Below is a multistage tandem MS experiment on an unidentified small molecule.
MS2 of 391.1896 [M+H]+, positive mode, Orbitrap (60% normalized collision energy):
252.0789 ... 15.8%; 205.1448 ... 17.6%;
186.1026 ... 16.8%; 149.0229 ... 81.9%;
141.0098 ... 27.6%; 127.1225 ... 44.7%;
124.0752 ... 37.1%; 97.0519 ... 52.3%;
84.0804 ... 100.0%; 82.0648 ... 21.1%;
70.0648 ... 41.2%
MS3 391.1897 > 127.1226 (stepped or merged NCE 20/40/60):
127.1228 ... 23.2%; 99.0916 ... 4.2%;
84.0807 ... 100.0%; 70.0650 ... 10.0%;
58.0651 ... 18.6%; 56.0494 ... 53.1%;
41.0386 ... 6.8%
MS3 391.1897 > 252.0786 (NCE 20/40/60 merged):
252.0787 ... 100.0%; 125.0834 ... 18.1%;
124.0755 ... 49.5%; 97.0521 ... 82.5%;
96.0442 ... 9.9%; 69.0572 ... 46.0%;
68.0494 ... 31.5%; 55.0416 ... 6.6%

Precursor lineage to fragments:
C20H28ClN4O2+ -(C13H13ClN2O2)-> C7H15N2+
C20H28ClN4O2+ -(C7H13N3)-> C13H15ClNO2+
formula	C20H27ClN4O2
smiles	C(Oc1ccc(Cl)cc1)C(=O)N1CCCN(CCn2nc(C)cc2C)CC1
